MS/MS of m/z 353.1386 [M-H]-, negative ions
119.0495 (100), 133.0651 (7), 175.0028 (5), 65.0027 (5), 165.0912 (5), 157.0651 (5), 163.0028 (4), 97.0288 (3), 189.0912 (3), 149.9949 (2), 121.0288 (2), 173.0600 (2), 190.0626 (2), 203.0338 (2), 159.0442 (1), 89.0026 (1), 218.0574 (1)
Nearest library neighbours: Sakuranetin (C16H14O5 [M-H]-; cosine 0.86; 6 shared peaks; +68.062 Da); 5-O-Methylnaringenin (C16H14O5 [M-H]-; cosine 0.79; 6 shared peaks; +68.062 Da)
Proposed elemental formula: C21H22O5
Give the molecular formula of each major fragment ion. 165.0912 C10H13O2-; 133.0651 C9H9O-; 119.0495 C8H7O-
What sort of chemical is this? Flavans
Anyone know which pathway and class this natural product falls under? Shikimates and Phenylpropanoids / Flavonoids / Flavanones
Suggested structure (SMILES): COc1cc(O)c(CC=C(C)C)c2c1C(=O)CC(c1ccc(O)cc1)O2
Compound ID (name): Isoxanthohumol(Sophora)
Known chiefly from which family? Cannabaceae
MS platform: Orbitrap ID-X
Which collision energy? NCE 60
